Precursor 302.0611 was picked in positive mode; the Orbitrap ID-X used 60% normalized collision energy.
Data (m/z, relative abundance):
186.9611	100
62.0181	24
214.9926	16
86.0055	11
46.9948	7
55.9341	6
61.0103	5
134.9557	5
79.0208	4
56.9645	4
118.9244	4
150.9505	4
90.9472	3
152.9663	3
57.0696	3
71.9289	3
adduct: [M+H]+
neutral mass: 301.0539
neutral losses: C4H9NO (morpholine) to 214.9926
formula: C13H16ClNO3S
groups: phenol; benzene ring; morpholine; aryl chloride
smiles: S=C(c1cc(Cl)c(O)c(OCC)c1)N1CCOCC1
